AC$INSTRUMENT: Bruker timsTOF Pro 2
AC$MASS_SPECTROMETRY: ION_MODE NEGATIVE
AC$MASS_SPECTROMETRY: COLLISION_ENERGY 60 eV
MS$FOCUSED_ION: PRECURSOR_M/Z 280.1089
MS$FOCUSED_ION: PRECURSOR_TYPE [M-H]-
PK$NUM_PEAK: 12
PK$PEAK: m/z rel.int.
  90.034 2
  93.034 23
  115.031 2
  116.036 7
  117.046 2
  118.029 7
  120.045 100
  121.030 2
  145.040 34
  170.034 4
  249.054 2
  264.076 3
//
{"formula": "C16H15N3O2", "rdbe": "11", "smiles": "COc1ccc(CNc2nc3ccccc3c(=O)[nH]2)cc1", "name": "2-{[(4-methoxyphenyl)methyl]amino}-3,4-dihydroquinazolin-4-one"}
